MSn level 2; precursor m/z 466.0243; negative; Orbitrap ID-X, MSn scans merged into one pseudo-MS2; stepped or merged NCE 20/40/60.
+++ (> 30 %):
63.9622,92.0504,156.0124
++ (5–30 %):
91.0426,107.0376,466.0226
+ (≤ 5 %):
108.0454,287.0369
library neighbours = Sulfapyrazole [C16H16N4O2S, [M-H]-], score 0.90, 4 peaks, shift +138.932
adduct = [M-H]-
candidate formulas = C20H13ClF3N3O3S (-0.5 ppm), C16H11F5N3O6P (+2.2 ppm), C19H19ClN3O3PS2 (+4.7 ppm); 204 CHNOPSFCl formulas within 5 ppm
formula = C20H13ClF3N3O3S
fragments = 156.0124 C6H6NO2S-; 92.0504 C6H6N-; 91.0426 C6H5N-; 63.9622 O2S-
name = Lp-PLA2-IN-3
smiles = N#Cc1cc(NS(=O)(=O)c2ccc(N)cc2)ccc1Oc1ccc(Cl)c(C(F)(F)F)c1
